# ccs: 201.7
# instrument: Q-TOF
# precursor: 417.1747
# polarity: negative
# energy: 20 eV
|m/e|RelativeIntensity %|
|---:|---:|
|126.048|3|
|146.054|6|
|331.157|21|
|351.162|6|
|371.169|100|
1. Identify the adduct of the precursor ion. [M+HCOO]-
2. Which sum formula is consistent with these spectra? C20H22F2N4O
3. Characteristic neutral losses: CH2O2 (formic acid from the adduct) to 371.169
4. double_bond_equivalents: 11
5. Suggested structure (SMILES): Cn1ncc(NC(=O)NCC(C)(C)c2ccc3ccccc3c2)c1C(F)F
